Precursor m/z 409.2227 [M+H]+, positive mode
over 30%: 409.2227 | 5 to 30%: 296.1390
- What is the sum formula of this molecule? C23H28N4O3
- Peak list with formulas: 296.1390 C17H18N3O2+
- Inferred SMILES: O=C(C1CC(=O)N(C2CCOCC2)C1)N1CCC(c2ccc3cccnc3n2)CC1
- Instrument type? Orbitrap ID-X
- Which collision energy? NCE 20%
